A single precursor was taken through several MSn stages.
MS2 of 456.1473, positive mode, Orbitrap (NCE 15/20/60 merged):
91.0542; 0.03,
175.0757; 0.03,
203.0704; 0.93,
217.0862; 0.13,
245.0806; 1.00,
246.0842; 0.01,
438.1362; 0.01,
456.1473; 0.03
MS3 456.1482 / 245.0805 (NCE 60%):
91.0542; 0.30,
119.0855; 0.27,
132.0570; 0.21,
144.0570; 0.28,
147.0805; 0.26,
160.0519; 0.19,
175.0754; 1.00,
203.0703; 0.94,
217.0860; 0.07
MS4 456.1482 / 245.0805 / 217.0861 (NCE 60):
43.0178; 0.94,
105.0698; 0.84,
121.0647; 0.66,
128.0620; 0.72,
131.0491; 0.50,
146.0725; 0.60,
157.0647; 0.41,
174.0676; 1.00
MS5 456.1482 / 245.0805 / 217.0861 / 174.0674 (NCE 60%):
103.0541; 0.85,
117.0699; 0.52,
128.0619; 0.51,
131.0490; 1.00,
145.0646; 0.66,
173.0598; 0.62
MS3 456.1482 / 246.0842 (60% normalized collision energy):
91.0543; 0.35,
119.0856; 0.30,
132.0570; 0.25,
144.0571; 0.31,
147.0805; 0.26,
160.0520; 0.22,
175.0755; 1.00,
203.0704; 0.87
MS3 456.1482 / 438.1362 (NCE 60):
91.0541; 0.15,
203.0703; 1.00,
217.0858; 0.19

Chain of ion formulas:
C24H26NO6S+, minus C10H13NO2S gives C14H13O4+, minus CO gives C13H13O3+, minus C2H3O gives C11H10O2+
C24H26NO6S+, minus H2O gives C24H24NO5S+
1. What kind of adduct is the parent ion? [M+H]+
2. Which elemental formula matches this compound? C24H25NO6S
3. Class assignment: Organic acids and derivatives > Carboxylic acids and derivatives
4. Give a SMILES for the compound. Cc1c(CCC(=O)NC(CSCc2ccccc2)C(=O)O)c(=O)oc2c(C)c(O)ccc12
5. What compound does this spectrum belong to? EiM07-29140
